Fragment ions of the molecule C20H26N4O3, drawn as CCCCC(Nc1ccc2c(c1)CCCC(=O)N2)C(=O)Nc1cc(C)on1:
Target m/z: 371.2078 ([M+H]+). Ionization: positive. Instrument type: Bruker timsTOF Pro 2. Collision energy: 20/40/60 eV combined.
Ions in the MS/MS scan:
* 99.0557 29
* 121.0765 86
* 132.0786 69
* 147.0921 116
* 158.0948 22
* 173.1081 30
* 176.0949 169
* 189.1027 181
* 202.1104 134
* 245.1655 1000
* 273.1598 27
* 371.2085 63
Ion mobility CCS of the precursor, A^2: 198.6
